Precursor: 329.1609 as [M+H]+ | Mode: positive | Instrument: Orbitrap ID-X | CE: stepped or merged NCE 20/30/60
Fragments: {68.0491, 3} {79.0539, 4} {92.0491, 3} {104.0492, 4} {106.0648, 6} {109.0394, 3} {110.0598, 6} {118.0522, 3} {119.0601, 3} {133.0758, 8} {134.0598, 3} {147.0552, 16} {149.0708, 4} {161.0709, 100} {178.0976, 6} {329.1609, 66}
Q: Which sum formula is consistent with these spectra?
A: C17H20N4O3
Q: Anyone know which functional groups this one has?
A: amide; furan; pyrazole
Q: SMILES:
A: Cc1noc(C)c1CCC(=O)NCc1ccc(-c2ccnn2C)o1
